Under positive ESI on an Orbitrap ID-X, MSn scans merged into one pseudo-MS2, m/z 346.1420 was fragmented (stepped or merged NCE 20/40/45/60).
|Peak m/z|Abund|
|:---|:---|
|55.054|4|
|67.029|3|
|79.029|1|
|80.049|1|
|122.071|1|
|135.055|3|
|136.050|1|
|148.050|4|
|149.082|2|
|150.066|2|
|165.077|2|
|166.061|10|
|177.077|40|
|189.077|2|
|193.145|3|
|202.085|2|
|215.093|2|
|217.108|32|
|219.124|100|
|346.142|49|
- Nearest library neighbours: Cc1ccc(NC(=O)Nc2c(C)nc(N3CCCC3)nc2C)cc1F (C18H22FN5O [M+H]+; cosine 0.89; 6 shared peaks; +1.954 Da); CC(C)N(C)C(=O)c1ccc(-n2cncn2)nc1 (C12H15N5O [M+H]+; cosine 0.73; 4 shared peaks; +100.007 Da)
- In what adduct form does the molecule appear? [M+H]+
- Formula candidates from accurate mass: C20H18F3NO (+2.0 ppm), C17H20ClN5O (-2.6 ppm), C11H25Cl2N5O3 (+3.7 ppm); 33 CHNOPSFCl formulas within 5 ppm
- Predicted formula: C17H20ClN5O
- Note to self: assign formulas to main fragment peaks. 219.124 C11H15N4O+, 217.108 C11H13N4O+, 177.077 C8H9N4O+, 148.050 C7H6N3O+, 55.054 C4H7+
- Identify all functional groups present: urea, benzene ring, pyrrolidine, pyrimidine, aryl chloride
- Which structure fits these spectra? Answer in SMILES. O=C(Nc1ccccc1Cl)Nc1c(C)nc(N2CCCC2)nc1C
